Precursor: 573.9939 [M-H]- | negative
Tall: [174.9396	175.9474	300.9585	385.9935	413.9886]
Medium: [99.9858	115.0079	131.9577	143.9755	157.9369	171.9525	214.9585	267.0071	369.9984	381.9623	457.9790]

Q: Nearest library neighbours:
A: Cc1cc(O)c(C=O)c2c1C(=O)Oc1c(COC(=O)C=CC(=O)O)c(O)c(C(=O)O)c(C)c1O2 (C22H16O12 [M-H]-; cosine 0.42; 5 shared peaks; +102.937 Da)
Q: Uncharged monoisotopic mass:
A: 575.0021
Q: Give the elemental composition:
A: C17H17N7O8S4
Q: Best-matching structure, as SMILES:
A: COC1(NC(=O)C2SC(=C(C(N)=O)C(=O)O)S2)C(=O)N2C(C(=O)O)=C(CSc3nnnn3C)CSC21
Q: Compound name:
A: cefotetan
Q: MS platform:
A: Orbitrap ID-X
Q: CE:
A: 15% (normalized)
